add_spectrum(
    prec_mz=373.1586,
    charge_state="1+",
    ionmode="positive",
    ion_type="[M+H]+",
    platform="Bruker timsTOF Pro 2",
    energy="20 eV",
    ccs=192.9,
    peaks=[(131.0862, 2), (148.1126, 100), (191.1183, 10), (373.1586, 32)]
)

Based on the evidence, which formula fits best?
C20H24N2O3S
Major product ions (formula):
191.1183 C11H15N2O+; 148.1126 C10H14N+
Q: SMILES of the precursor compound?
CC(NC(=O)NCC1(c2ccccc2)CC1)c1ccc(S(C)(=O)=O)cc1
